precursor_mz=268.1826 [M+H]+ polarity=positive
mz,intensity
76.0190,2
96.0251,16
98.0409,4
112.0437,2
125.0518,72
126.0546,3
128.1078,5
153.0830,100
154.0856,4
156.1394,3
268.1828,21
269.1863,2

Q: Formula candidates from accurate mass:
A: C16H26ClN (-0.2 ppm), C14H22FN3O (+2.4 ppm), C14H25N3S (-6.0 ppm), C9H25N5O2S (+9.1 ppm); 9 CHNOPSFCl formulas within 10 ppm
Q: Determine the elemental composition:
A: C14H22FN3O
Q: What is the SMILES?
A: CC1CN(CCCNc2ccc(F)cn2)CC(C)O1
Q: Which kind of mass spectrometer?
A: Bruker timsTOF Pro 2
Q: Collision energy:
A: 20/40/60 eV combined
Q: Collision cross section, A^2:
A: 159.2
